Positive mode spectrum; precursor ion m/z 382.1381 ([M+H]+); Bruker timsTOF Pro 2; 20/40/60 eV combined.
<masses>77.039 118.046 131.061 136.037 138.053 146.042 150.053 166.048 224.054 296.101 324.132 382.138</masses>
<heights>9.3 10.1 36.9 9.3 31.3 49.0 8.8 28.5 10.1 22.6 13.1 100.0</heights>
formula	C18H18F3N3O3
smiles	c1(-c2ccccc2)noc(C2(C(F)(F)F)CCN(C(=O)COCC=C)C2)n1
